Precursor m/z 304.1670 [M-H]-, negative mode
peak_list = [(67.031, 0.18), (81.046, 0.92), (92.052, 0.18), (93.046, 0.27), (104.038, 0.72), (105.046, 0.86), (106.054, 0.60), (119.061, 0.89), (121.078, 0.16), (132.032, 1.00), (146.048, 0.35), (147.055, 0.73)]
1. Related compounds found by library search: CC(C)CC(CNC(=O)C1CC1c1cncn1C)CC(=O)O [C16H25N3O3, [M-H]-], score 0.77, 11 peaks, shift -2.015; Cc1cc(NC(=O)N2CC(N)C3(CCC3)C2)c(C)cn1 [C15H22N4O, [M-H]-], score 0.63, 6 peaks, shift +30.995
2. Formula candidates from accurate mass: C16H23N3O3 (+1.1 ppm), C15H28ClNO3 (-4.9 ppm), C11H23F4N3O2 (+5.4 ppm), C9H20FN9O2 (+6.2 ppm), C16H23F4N (-7.8 ppm); 16 CHNOPSFCl formulas within 10 ppm
3. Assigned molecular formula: C16H23N3O3
4. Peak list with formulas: 147.055 C8H7N2O-; 132.032 C7H4N2O-; 119.061 C7H7N2-; 105.046 C6H5N2-; 81.046 C4H5N2-
5. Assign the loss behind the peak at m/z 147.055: C8H15NO2
6. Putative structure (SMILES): Cn1cncc1C1CC1C(=O)N1CCCC(CCC(=O)O)C1
7. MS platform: Bruker timsTOF Pro 2
8. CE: 60 eV
9. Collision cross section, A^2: 174.2
